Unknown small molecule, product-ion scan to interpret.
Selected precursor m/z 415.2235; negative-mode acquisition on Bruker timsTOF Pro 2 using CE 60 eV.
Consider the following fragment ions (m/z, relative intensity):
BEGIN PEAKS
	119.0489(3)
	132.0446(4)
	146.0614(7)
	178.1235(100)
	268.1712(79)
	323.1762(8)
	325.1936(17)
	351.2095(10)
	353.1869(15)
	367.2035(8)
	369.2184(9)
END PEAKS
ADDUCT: [M+HCOO]-
FORMULA: C22H30N2O3
NAME: N-[(4-{[(2R)-2-hydroxypropyl]carbamoyl}phenyl)methyl]adamantane-1-carboxamide
SMILES: CC(O)CNC(=O)c1ccc(CNC(=O)C23CC4CC(CC(C4)C2)C3)cc1
